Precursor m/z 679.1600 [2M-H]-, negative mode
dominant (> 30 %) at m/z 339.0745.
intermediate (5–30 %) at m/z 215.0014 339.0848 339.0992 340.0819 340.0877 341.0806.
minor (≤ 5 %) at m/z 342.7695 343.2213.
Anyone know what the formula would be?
C13H16N4O5S
Hydrogen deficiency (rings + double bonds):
8
Which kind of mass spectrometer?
Bruker timsTOF Pro 2
Which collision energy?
20/40/60 eV combined
CCS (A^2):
252.9
